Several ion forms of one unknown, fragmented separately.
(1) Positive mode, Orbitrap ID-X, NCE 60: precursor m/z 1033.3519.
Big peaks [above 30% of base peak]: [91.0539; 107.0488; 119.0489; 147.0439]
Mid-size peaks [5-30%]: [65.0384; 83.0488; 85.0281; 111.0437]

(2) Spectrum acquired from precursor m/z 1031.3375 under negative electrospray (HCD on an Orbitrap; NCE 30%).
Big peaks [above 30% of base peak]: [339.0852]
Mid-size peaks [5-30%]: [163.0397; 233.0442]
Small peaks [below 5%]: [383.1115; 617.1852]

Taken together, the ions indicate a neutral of 1032.3446 from 1033.3519 as [M+H]+, 1032.3448 from 1031.3375 as [M-H]-.
Formula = C49H60O24
Fragments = from the [M+H]+ precursor, 147.0439 C9H7O2+, 119.0489 C8H7O+, 107.0488 C7H7O+, 91.0539 C7H7+, 83.0488 C5H7O+
Class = Phenylpropanoids and polyketides > Flavonoids > Flavonoid glycosides
Smiles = CC(=O)OC1C(OC2C(C)OC(Oc3cc(O)c(C4OCC(O)C(O)C4OC4OC(C)C(O)C(O)C4O)c(O)c3C(=O)CCc3ccc(O)cc3)C(OC(=O)C=Cc3ccc(O)cc3)C2O)OC(C)C(O)C1O
